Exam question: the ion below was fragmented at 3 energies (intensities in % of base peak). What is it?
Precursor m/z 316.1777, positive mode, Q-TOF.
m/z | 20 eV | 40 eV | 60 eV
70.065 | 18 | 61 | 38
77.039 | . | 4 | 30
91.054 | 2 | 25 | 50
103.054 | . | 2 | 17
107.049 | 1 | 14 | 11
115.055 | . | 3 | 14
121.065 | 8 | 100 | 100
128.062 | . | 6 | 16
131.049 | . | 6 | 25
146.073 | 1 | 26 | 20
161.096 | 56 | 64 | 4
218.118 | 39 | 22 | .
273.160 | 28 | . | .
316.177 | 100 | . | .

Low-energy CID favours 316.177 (C16H22N5O2+), whereas high-energy CID favours 121.065 (C8H9O+).
Adduct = [M+H]+
Fragments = 218.118 C13H16NO2+; 161.096 C11H13O+; 131.049 C9H7O+; 128.062 C10H8+; 121.065 C8H9O+; 115.055 C9H7+; 107.049 C7H7O+; 103.054 C8H7+
Formula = C16H21N5O2
Smiles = CCc1nnnn1CC(=O)N1CCCC1c1ccc(OC)cc1
